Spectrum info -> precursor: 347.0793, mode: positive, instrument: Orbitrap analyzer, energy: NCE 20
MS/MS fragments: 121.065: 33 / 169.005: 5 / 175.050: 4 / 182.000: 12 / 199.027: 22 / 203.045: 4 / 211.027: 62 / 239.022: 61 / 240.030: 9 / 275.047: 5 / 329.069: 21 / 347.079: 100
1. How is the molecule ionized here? [M+H]+
2. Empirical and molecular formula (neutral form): C17H15ClN2O4
3. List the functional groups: amide; benzene ring; aryl chloride
4. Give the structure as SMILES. Cc1ccc(OCC(=O)NN=Cc2cc3c(cc2Cl)OCO3)cc1
